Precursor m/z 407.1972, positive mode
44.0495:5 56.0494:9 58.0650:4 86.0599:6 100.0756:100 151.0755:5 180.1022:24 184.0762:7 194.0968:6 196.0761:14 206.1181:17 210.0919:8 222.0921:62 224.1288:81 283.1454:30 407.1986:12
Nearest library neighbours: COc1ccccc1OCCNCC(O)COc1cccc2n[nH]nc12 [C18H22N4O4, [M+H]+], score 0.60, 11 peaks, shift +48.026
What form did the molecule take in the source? [M+H]+
Molecular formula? C24H26N2O4
What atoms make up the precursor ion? C24H27N2O4+
What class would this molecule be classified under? Organoheterocyclic compounds > Indoles and derivatives > Carbazoles
Compound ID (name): carvedilol
Molecular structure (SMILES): COc1ccccc1OCCNCC(O)COc1cccc2[nH]c3ccccc3c12
MS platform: Orbitrap ID-X
CE: NCE 30%
